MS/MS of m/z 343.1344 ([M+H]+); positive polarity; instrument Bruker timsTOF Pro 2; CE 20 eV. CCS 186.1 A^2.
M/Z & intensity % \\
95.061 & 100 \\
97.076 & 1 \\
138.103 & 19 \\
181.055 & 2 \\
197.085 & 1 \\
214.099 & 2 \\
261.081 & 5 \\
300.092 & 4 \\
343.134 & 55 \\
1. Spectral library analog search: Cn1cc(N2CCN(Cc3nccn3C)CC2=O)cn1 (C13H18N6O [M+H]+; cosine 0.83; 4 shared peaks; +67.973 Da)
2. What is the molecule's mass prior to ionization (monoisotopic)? 342.1263
3. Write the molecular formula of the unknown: C16H18N6OS
4. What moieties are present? amide; tertiary amine; benzene ring; imidazole
5. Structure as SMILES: c1(C(=O)Nc2ccccc2)nnc(CN(C)Cc2nccn2C)s1
6. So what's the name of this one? 5-({methyl[(1-methyl-1H-imidazol-2-yl)methyl]amino}methyl)-N-phenyl-1,3,4-thiadiazole-2-carboxamide
